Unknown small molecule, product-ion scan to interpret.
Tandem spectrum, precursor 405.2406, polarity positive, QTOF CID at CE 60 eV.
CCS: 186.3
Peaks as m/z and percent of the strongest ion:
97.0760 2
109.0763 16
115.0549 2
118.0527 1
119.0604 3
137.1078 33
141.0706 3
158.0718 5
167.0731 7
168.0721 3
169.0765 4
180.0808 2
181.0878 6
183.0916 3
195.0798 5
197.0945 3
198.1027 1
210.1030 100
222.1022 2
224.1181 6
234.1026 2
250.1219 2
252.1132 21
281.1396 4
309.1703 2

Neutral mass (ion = [M+H]+): 405.2406 - 1.0073 = 404.2333 Da.
64 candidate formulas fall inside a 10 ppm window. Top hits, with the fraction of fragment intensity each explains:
C20H29FN6O2 -0.7 ppm, 86%
C21H33N4O2P -2.0 ppm, 86%
C23H28N6O +2.1 ppm, 99%
C19H36N2O5S -2.9 ppm, 87%
C20H32N6OS -6.2 ppm, 87%
The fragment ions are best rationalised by C23H28N6O (delta +2.1 ppm, RDBE 13).
Proposed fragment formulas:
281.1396 C16H17N4O+, loss of C7H12N2
252.1132 C15H14N3O+, loss of C8H15N3
224.1181 C14H14N3+, loss of C9H15N3O
210.1030 C13H12N3+, loss of C10H17N3O
158.0718 C9H8N3+, loss of C14H21N3O
137.1078 C8H13N2+, loss of C15H16N4O
119.0604 C7H7N2+, loss of C16H22N4O
109.0763 C6H9N2+, loss of C17H20N4O
Q: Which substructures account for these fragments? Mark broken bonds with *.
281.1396 *CNC(=O)CCc1c(C)nc2c3ccccc3nn2c1C
252.1132 *C(=O)CCc1c(C)nc2c3ccccc3nn2c1C
224.1181 *CCc1c(C)nc2c3ccccc3nn2c1C
210.1030 *Cc1c(C)nc2c3ccccc3nn2c1C
Confirmed: Cc1cc(C)n(CCCNC(=O)CCc2c(C)nc3c4ccccc4nn3c2C)n1 (C23H28N6O).
